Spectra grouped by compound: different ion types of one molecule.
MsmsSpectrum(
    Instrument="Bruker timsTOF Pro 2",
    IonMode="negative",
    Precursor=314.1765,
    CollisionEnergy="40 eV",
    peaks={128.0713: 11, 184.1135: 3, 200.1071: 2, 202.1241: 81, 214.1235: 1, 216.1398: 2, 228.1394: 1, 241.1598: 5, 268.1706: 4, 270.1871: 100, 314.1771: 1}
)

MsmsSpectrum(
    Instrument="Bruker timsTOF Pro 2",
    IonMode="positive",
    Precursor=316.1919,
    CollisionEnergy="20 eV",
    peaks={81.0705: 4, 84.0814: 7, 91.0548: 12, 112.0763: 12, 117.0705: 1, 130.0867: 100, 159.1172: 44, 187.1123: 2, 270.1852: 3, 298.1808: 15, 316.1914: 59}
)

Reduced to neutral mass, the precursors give 315.1838 from 314.1765 as [M-H]-; 315.1846 from 316.1919 as [M+H]+.
1. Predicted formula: C19H25NO3
2. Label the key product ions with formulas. from the [M+H]+ precursor, 298.1808 C19H24NO2+; 159.1172 C12H15+; 130.0867 C6H12NO2+; 112.0763 C6H10NO+; 91.0548 C7H7+
3. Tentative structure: N1(C(=O)C2CCC(c3ccccc3)CC2)CCCC(C(=O)O)C1
